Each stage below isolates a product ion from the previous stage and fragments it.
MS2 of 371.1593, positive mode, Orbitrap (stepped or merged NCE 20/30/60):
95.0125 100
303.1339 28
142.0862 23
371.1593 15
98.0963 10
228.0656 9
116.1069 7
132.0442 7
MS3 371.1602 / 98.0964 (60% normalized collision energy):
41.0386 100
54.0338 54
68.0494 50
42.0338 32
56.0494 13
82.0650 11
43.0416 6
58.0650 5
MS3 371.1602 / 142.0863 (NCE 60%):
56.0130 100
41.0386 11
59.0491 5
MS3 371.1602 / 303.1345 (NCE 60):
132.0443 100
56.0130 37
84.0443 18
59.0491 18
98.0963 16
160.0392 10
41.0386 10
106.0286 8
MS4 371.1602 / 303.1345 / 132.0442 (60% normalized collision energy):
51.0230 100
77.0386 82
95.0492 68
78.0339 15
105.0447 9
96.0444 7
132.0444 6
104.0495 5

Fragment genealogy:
C20H23N2O5+, minus C14H11NO5 gives C6H12N+
C20H23N2O5+, minus C13H11NO3 gives C7H12NO2+
C20H23N2O5+, minus C4H4O gives C16H19N2O4+, minus C8H13NO3 gives C8H6NO+
How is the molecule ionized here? [M+H]+. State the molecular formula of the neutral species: C20H22N2O5. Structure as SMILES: O=C(c1ccco1)N1CC(C(=O)N2CC(C)OC(C)C2)Oc2ccccc21.
